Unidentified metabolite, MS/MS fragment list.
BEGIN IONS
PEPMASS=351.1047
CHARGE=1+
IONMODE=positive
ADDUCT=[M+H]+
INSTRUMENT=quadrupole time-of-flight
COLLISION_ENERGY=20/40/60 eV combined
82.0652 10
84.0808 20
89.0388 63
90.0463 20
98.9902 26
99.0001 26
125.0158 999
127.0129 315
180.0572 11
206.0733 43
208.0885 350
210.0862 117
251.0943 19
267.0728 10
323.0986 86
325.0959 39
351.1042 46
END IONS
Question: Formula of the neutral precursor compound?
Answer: C16H19ClN4OS
Question: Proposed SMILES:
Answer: c1(CN2CCC(NC(=O)c3snnc3C)CC2)ccc(Cl)cc1
